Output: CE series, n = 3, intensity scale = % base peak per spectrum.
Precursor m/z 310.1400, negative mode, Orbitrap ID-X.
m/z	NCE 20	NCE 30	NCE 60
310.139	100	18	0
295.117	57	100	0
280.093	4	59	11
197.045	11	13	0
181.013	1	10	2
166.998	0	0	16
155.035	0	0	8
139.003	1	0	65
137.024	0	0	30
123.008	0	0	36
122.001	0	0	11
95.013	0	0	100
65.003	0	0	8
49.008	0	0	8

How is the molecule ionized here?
[M-H]-
Identify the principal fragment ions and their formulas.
295.117 C13H17N3O5-, 280.093 C12H14N3O5-, 197.045 C9H9O5-, 137.024 C7H5O3-
From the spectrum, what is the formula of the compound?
C14H21N3O5
Class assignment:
Benzoic acids and derivatives
Compound:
Leonurine
Connectivity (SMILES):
COc1cc(C(=O)OCCCCN=C(N)N)cc(OC)c1O
